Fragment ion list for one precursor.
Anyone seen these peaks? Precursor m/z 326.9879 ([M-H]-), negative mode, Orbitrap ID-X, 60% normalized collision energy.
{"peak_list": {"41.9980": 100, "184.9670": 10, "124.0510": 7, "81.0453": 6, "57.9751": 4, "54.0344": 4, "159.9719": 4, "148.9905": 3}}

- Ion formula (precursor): C12H9Cl2N4OS-
- Which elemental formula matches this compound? C12H10Cl2N4OS
- Which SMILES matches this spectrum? c1(NC(=S)NC(=O)c2ccnn2C)cc(Cl)cc(Cl)c1
